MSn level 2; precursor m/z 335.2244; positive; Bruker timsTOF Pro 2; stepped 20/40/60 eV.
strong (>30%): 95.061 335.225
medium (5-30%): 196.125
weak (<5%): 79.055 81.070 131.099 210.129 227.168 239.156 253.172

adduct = [M+H]+
precursor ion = C18H28FN4O+
fragments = 196.125 C10H15FN3+; 95.061 C5H7N2+
formula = C18H27FN4O
groups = amide, tertiary amine, pyrrolidine, pyrazole
smiles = C1CC1C1CC1C(=O)N(C)CC1CC(F)CN1Cc1ccnn1C
